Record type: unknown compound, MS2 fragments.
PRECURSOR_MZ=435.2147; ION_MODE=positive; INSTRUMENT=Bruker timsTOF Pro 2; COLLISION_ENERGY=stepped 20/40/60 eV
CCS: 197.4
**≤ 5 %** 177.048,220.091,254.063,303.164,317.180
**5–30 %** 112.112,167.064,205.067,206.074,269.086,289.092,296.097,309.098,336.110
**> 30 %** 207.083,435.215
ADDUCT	[M+H]+
PRECURSOR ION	C21H29F2N6S+
FRAGMENTS	336.110 C15H16F2N5S+; 269.086 C14H13N4S+; 112.112 C7H14N+
FORMULA	C21H28F2N6S
GROUPS	tertiary amine; aniline nitrogen; piperidine; thiophene; imidazole; pyrimidine
SMILES	Cc1sc2nc(CN3CCC(C)CC3)nc(N(C)Cc3nccn3C(F)F)c2c1C
